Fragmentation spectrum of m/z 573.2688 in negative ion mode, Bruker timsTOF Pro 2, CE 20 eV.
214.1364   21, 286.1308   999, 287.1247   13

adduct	[2M-H]-
formula	C14H17N5O2
fragments	286.1308 C14H16N5O2-
groups	carboxylic acid, secondary amine, benzene ring
smiles	O=C(O)C1(NCc2nnnn2-c2ccccc2)CCCC1
